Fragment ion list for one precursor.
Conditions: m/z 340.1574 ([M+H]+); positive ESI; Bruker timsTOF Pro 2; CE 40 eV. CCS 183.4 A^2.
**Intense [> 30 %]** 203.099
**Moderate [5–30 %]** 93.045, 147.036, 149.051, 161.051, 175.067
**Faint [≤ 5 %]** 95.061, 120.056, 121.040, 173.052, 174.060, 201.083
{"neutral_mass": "339.1495", "precursor_ion": "C18H19FN5O+", "formula": "C18H18FN5O", "smiles": "Cc1cnc(C(=O)NC2CCCN(c3ccc(C#N)cc3F)C2)cn1"}
